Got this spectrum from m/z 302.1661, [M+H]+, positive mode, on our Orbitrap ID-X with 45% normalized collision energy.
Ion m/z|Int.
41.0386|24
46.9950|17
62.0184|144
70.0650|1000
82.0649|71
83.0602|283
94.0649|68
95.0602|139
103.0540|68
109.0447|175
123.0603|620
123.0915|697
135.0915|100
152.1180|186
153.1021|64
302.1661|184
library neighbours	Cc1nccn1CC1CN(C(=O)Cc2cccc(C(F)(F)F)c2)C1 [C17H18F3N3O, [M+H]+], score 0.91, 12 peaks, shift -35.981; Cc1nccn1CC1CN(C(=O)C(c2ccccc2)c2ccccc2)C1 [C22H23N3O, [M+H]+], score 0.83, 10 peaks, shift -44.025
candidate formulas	C17H20FN3O (-0.7 ppm), C9H22ClF2N7 (-1.7 ppm), C12H20F5N3 (+3.6 ppm), C10H17F2N9 (+4.4 ppm), C14H21F2N3O2 (-4.5 ppm); 9 CHNOPSFCl formulas within 5 ppm
formula	C17H20FN3O
smiles	Cc1nccn1CC1CN(C(=O)CCc2ccccc2F)C1
name	3-(2-fluorophenyl)-1-{3-[(2-methyl-1H-imidazol-1-yl)methyl]azetidin-1-yl}propan-1-one
